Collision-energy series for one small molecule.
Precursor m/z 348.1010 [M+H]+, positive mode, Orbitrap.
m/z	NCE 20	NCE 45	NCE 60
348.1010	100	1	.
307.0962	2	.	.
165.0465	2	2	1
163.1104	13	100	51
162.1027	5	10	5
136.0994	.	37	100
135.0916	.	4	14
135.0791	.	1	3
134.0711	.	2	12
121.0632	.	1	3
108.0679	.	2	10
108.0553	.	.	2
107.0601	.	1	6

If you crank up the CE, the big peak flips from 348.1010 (C16H18N3O4S+) to 136.0994 (C8H12N2+).
Exercise: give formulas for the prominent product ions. 163.1104 C9H13N3+; 136.0994 C8H12N2+; 135.0916 C8H11N2+; 134.0711 C7H8N3+. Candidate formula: C16H17N3O4S. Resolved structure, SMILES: O=S(=O)(Nc1ccc(N2CCCC2)nc1)c1cccc2c1OCO2. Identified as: N-[6-(pyrrolidin-1-yl)pyridin-3-yl]-1,3-dioxaindane-4-sulfonamide.
